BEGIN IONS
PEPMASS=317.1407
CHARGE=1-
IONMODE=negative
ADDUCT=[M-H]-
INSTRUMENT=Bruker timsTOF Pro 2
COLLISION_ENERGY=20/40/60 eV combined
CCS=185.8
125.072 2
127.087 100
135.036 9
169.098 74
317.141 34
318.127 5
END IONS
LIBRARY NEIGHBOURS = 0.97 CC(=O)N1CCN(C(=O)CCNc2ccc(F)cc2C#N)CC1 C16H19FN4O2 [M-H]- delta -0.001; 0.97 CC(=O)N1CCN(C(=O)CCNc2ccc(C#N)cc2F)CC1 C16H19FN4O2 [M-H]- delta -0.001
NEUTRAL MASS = 318.1492
FORMULA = C16H19FN4O2
GROUPS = amide, aniline nitrogen, nitrile, benzene ring, piperazine, aryl fluoride
SMILES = c1cc(F)c(C#N)c(NCCC(=O)N2CCN(C(C)=O)CC2)c1
